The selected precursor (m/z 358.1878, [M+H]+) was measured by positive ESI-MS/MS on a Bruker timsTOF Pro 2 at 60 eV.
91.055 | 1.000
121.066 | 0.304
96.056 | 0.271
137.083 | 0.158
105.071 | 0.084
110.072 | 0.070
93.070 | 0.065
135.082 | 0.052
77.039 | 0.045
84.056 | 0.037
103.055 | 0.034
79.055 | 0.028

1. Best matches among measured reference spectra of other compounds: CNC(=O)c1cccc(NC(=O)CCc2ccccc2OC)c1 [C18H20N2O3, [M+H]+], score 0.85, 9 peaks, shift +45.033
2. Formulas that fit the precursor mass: C15H32FNO3S2 (-0.7 ppm), C18H23N5O3 (+1.2 ppm), C16H28N3O4P (-3.4 ppm), C18H26ClF2N3 (+6.1 ppm), C11H28FN7OS2 (+6.8 ppm); 45 CHNOPSFCl formulas within 10 ppm
3. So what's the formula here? C18H23N5O3
4. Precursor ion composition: C18H24N5O3+
5. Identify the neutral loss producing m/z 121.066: C10H15N5O2
6. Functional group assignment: amide, methoxy, benzene ring
7. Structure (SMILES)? O(C)c1ccccc1CCC(=O)N1Cc2nnc(C)n2CC1C(=O)NC
